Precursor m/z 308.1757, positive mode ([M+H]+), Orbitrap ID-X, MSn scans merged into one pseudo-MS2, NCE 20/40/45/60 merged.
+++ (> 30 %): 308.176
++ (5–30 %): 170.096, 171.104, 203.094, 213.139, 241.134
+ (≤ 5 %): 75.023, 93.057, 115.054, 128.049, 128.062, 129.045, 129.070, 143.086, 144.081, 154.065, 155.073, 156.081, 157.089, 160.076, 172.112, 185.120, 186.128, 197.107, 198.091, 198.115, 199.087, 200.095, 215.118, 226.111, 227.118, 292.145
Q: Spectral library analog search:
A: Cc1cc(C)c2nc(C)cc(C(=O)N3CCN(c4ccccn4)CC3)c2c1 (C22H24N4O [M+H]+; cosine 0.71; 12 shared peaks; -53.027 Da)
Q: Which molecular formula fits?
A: C19H21N3O
Q: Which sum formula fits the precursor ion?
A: C19H22N3O+
Q: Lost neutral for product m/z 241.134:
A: C4H5N
Q: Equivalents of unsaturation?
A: 11
Q: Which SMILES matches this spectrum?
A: CC(C)c1cc(C(=O)NCCn2cccc2)c2ccccc2n1
